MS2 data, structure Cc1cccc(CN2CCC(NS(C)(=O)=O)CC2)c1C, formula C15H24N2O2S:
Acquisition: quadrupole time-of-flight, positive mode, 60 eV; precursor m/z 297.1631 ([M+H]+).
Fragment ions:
119.0860/1.00 (C9H11+)
91.0544/0.93 (C7H7+)
77.0386/0.24 (C6H5+)
117.0702/0.23 (C9H9+)
104.0622/0.23 (C8H8+)
103.0545/0.21 (C8H7+)
115.0544/0.12 (C9H7+)
79.0542/0.09 (C6H7+)
93.0701/0.09 (C7H9+)
65.0389/0.03 (C5H5+)
Collision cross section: 167.9
